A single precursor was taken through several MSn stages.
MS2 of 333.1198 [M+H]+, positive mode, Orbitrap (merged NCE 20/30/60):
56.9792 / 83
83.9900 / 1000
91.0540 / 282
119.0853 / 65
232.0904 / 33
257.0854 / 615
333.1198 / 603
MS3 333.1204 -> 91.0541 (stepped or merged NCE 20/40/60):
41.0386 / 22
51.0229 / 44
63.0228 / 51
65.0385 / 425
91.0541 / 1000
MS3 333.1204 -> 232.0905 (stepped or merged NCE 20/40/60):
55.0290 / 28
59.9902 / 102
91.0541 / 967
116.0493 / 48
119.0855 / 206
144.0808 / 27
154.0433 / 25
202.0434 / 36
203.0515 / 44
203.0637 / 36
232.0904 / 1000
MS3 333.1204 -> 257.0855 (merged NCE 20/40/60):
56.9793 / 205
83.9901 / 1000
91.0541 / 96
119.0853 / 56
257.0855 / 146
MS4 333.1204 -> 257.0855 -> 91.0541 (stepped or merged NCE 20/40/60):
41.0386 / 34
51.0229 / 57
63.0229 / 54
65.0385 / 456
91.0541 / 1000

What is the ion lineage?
C16H21N4S2+ -(C9H14N4S2)-> C7H7+
C16H21N4S2+ -(C3H8S)-> C13H13N4S+ -(C6H6N4S)-> C7H7+
{"formula": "C16H20N4S2", "smiles": "CCCSCc1nnc2sc(C(CC)c3ccccc3)nn12"}
